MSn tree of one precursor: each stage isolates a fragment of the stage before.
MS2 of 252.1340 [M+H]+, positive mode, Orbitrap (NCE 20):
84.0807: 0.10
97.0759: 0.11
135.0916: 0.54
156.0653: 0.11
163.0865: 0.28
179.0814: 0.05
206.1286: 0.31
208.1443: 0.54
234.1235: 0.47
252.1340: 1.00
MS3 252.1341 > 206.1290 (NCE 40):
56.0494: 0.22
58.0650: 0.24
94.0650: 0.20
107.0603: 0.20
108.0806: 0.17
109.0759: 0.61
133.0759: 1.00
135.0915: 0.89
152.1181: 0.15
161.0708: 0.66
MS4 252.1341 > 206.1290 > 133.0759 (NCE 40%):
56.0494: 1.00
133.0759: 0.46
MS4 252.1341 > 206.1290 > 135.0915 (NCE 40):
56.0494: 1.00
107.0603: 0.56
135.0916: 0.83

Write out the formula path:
C12H18N3O3+ -(CH2O2)-> C11H16N3O+ -(C3H7NO)-> C8H9N2+
C12H18N3O3+ -(CH2O2)-> C11H16N3O+ -(C3H5NO)-> C8H11N2+
{"formula": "C12H17N3O3", "smiles": "CCN1C(=O)CC(C(=O)O)C1c1cnn(C)c1C"}
